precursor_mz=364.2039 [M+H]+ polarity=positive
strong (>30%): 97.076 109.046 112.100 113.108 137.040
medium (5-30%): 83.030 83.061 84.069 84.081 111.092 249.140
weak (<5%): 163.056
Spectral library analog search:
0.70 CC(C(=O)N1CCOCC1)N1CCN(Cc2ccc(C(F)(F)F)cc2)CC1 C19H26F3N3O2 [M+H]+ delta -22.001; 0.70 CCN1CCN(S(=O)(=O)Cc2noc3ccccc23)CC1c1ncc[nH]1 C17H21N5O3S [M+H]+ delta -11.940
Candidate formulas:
C19H26FN3O3 (+2.2 ppm), C17H31FNO4P (-2.3 ppm), C19H29ClF3N (+7.1 ppm); 42 CHNOPSFCl formulas within 10 ppm
Formula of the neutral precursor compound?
C19H26FN3O3
Product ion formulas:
112.100 C6H12N2+; 109.046 C7H6F+; 97.076 C5H9N2+
Do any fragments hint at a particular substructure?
109.046 = fluorobenzyl
Groups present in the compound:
amide; tertiary amine; benzene ring; piperazine; aryl fluoride
Enter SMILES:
Fc1cc2c(c(CN3CCN(C(C)C(=O)NC4CC4)CC3)c1)OCOC2
Which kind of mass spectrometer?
Bruker timsTOF Pro 2
Collision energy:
60 eV
CCS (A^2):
184.5
